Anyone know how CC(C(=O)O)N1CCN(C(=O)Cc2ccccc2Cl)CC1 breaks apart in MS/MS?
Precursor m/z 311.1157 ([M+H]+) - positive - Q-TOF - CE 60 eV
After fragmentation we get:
| ProductMz | int |
| ----- | ----- |
| 70.0654 | 74 |
| 83.0606 | 36 |
| 84.0683 | 67 |
| 84.0810 | 115 |
| 85.0760 | 46 |
| 89.0388 | 175 |
| 90.0465 | 74 |
| 99.0000 | 83 |
| 113.1077 | 304 |
| 125.0157 | 1000 |
Ion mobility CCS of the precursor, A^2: 169.9
